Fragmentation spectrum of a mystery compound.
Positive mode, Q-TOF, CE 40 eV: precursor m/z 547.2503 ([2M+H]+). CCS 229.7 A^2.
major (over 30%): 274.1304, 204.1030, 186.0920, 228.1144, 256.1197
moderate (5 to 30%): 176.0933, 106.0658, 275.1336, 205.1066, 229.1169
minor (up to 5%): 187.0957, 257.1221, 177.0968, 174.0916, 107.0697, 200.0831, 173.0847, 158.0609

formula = C13H15N5O2
smiles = O=C(Nc1ccc(Cc2nnn[nH]2)cc1)C1(O)CCC1
